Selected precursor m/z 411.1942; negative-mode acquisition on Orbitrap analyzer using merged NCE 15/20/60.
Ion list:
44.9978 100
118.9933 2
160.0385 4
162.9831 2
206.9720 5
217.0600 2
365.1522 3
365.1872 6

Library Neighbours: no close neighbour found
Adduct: [M+HCOO]-
Formula: C22H26N2O3
Fragments: 365.1872 C22H25N2O3-
Rdbe: 11
Smiles: COCC1CCN(C(=O)c2ccc(C(=O)NCc3cccc(C)c3)cc2)C1
Name: 4-[3-(methoxymethyl)pyrrolidine-1-carbonyl]-N-[(3-methylphenyl)methyl]benzamide
